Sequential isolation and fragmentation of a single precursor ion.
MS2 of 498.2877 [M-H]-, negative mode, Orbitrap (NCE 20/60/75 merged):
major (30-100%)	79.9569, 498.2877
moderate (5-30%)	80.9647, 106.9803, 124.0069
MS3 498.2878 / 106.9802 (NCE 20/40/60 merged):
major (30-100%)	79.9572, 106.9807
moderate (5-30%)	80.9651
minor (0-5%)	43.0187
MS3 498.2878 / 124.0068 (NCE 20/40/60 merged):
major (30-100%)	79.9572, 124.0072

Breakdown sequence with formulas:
C26H44NO6S-, minus C24H41NO3 gives C2H3O3S-
C26H44NO6S-, minus C24H38O3 gives C2H6NO3S-
Assigned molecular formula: C26H45NO6S. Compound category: Steroids and steroid derivatives / Bile acids, alcohols and derivatives. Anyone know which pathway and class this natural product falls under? Terpenoids > Steroids > Cholane steroids. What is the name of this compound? Taurodeoxycholic acid. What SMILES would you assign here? C12(C)C(O)CC3C(CCC4CC(O)CCC43C)C1CCC2C(C)CCC(=O)NCCS(=O)(=O)O. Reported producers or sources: Homo sapiens.
